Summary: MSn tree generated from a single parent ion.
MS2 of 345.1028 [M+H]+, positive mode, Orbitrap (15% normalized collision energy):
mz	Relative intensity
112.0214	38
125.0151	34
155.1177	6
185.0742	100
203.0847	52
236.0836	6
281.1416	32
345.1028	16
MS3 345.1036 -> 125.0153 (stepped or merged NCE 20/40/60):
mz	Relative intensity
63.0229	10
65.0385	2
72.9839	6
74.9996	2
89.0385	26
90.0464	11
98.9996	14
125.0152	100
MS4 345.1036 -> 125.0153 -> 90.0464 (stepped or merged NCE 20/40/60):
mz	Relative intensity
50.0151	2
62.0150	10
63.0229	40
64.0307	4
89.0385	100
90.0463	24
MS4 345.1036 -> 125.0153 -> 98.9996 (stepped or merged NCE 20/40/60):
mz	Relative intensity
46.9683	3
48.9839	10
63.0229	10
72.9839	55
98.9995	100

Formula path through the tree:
C15H22ClN2O3S+ -(C8H16N2O3S)-> C7H6Cl+ -(Cl)-> C7H6+
C15H22ClN2O3S+ -(C8H16N2O3S)-> C7H6Cl+ -(C2H2)-> C5H4Cl+
Q: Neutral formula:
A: C15H21ClN2O3S
Q: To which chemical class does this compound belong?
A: Piperidines / Piperidinecarboxylic acids and derivatives
Q: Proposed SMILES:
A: CN(C)C(=O)C1CCN(S(=O)(=O)Cc2ccc(Cl)cc2)CC1
